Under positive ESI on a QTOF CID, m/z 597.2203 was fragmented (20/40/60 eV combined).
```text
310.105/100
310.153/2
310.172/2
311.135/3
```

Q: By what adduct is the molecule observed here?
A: [2M+Na]+
Q: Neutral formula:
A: C16H17NO4
Q: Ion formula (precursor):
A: C32H34N2NaO8+
Q: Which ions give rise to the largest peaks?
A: 310.105 C16H17NNaO4+
